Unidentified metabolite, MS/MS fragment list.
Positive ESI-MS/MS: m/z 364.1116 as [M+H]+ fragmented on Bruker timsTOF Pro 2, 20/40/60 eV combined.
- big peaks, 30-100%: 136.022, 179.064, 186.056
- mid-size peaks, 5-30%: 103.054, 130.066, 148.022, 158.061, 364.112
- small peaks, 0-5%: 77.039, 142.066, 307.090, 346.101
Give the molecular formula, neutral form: C20H17N3O2S
Structure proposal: c12ccccc1nc(CN(C)C(=O)c1cnc3ccc(C)cc3c1O)s2
